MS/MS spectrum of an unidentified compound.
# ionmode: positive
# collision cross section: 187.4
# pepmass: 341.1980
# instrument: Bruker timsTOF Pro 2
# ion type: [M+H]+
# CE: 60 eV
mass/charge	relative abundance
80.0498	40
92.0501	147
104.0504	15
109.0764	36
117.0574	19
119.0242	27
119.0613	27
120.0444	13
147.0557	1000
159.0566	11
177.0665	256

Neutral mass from [M+H]+: 341.1980 - 1.0073 = 340.1907 Da.
formula_candidates=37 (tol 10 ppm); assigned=C19H24N4O2; error=+2.3 ppm; rdbe=10
Working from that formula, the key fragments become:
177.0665 C9H9N2O2+, loss of C10H16N2
147.0557 C8H7N2O+, loss of C11H18N2O
109.0764 C6H9N2+, loss of C13H16N2O2
92.0501 C6H6N+, loss of C13H19N3O2
80.0498 C5H6N+, loss of C14H19N3O2
For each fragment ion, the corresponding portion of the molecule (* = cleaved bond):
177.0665 *C(=O)Nc1cnc2c(c1)COCC2
147.0557 *Nc1cnc2c(c1)COCC2
109.0764 *N(*)Cc1ccccn1
92.0501 *Cc1ccccn1
All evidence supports C19H24N4O2 with the connectivity CC(C)CN(Cc1ccccn1)C(=O)Nc1cnc2c(c1)COCC2.
